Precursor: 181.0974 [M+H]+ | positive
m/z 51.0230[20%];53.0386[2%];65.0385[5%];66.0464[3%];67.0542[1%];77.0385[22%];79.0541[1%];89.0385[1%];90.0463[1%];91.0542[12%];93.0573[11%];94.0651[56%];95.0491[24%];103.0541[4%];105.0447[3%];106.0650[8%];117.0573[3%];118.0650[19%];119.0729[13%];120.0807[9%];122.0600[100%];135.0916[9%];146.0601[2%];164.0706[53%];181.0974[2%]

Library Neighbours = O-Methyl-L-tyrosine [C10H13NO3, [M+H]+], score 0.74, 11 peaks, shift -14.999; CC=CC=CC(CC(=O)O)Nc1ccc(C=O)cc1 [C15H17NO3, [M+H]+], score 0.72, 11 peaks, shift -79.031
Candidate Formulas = C9H12N2O2 (+1.4 ppm), C6H13FN2O3 (-5.0 ppm)
Formula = C9H12N2O2
Fragments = 164.0706 C9H10NO2+, 119.0729 C8H9N+, 118.0650 C8H8N+, 94.0651 C6H8N+, 77.0385 C6H5+
Neutral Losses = H3N (ammonia) to 164.0706
Rdbe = 5
Np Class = Amino acids and Peptides; Small peptides
Groups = carboxylic acid; primary amine; aniline nitrogen; benzene ring
Name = 4-Amino-L-Phenylalanine
Smiles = Nc1ccc(CC(N)C(=O)O)cc1
Instrument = Orbitrap ID-X, MSn scans merged into one pseudo-MS2
Collision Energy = merged NCE 15/20/40/60
